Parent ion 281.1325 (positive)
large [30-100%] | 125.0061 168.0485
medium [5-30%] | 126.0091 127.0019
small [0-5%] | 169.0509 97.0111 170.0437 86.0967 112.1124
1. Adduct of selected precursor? [M+H]+
2. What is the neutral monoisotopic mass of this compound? 280.1245
3. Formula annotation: C14H20N2O2S
4. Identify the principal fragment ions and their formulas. 168.0485 C8H10NOS+; 125.0061 C6H5OS+
5. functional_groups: amide; lactam; piperazine; thiophene
6. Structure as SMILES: Cc1ccc(C(=O)N2CCNC(=O)C2(C)CCC)s1
7. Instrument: Bruker timsTOF Pro 2
8. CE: 40 eV
9. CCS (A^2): 162.2
